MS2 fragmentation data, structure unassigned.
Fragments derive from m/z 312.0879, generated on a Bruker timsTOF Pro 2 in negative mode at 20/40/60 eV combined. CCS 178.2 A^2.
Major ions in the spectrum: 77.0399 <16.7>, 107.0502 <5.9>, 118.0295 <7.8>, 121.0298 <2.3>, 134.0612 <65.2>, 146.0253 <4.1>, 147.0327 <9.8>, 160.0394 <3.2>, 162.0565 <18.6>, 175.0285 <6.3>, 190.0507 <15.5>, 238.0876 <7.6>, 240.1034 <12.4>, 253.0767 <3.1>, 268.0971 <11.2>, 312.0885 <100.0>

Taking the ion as [M-H]-, the neutral mass is 312.0879 + 1.0073 = 313.0952 Da.
Mass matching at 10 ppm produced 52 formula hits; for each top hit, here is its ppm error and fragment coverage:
C17H15NO5 +0.5 ppm, 100%
C10H15N7O3S -1.7 ppm, 100%
C14H16FNO6 -3.2 ppm, 100%
C12H16ClN5O3 +3.2 ppm, 100%
Coverage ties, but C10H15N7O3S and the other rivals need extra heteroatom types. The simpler C17H15NO5 is right (+0.5 ppm; RDBE 11).
Sub-formulas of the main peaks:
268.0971 C16H14NO3-, loss of carbon dioxide (CO2)
240.1034 C15H14NO2-, loss of C2O3
238.0876 C15H12NO2-, loss of C2H2O3
190.0507 C10H8NO3-, loss of C7H6O2
162.0565 C9H8NO2-, loss of C8H6O3
147.0327 C8H5NO2-, loss of C9H9O3
134.0612 C8H8NO-, loss of C9H6O4
118.0295 C7H4NO-, loss of C10H10O4
77.0399 C6H5-, loss of C11H9NO5
Product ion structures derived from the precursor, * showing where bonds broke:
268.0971 *c1cccc(C(=O)N(C)Cc2ccc3c(c2)OCO3)c1
162.0565 *N(C)Cc1ccc2c(c1)OCO2
147.0327 *N(*)Cc1ccc2c(c1)OCO2
134.0612 *c1cccc(C(=O)N(*)C)c1
Everything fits CN(Cc1ccc2c(c1)OCO2)C(=O)c1cccc(C(=O)O)c1, a C17H15NO5 molecule.
